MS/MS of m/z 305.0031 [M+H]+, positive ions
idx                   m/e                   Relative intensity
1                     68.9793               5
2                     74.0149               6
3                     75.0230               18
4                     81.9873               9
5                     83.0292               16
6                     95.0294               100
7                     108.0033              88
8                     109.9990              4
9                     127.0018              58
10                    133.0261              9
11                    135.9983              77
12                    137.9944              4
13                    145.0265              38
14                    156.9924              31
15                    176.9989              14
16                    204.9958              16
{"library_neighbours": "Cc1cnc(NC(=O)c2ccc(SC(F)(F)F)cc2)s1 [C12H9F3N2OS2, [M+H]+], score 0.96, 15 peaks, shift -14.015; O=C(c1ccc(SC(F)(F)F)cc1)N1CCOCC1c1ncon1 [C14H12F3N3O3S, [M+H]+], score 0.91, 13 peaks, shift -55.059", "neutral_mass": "303.9952", "formula": "C11H7F3N2OS2", "fragments": "176.9989 C7H4F3S+; 108.0033 C6H4S+; 75.0230 C6H3+; 74.0149 C6H2+; 68.9793 C3HS+", "name": "N-(1,3-thiazol-2-yl)-4-[(trifluoromethyl)sulfanyl]benzamide", "smiles": "O=C(Nc1nccs1)c1ccc(SC(F)(F)F)cc1", "instrument": "Bruker timsTOF Pro 2", "collision_energy": "60 eV", "ccs": "163.9"}
